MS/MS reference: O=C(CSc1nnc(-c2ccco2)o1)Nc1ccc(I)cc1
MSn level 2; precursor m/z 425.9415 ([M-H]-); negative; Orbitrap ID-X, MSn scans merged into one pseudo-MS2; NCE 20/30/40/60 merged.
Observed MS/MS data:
mz = [41.9982,57.9755,79.0187,126.9050,135.0199,166.9914,242.9423,351.9580]
intensity = [13,100,18,65,31,35,47,60]
ion = ["CNO-","CNS-","","I-","C6H3N2O2-","C6H3N2O2S-","",""]
